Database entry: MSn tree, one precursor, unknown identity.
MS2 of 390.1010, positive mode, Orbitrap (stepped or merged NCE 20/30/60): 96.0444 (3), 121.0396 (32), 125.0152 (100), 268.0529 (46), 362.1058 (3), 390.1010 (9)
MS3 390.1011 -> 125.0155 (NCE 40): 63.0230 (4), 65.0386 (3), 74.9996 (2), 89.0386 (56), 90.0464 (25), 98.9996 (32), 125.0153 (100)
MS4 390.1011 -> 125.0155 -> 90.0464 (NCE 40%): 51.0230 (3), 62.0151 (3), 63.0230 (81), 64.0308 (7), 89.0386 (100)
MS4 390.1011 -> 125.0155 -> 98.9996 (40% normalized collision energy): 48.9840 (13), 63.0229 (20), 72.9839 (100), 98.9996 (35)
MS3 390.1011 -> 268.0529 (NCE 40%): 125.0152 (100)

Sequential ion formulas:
C22H17ClN3O2+ -(C15H11N3O2)-> C7H6Cl+ -(Cl)-> C7H6+
C22H17ClN3O2+ -(C15H11N3O2)-> C7H6Cl+ -(C2H2)-> C5H4Cl+
C22H17ClN3O2+ -(C6H6N2O)-> C16H11ClNO+
ADDUCT: [M+H]+
FORMULA: C22H16ClN3O2
CLASS: Organoheterocyclic compounds > Indoles and derivatives > N-alkylindoles
SMILES: O=C(Nc1ccncc1)C(=O)c1cn(Cc2ccc(Cl)cc2)c2ccccc12
NAME: Indibulin
